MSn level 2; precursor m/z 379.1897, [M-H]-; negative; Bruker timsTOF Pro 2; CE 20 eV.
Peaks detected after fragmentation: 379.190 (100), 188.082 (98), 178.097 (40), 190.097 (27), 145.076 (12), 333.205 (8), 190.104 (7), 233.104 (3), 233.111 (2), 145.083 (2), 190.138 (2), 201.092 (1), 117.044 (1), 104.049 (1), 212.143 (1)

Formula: C20H24N6O2
Smiles: CCc1cn2c(C(=O)N3CCC(C4CC4)C3c3n[nH]c(=O)n3C)cccc2n1
